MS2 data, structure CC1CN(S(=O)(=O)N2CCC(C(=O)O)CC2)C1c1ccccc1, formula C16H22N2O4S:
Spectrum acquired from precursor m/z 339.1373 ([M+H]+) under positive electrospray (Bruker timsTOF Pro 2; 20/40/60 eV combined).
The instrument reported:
LARGE: [175.0550 / 221.0553]
MEDIUM: [82.0669 / 192.0325]
SMALL: [124.0443 / 237.0841]
CCS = 247.6
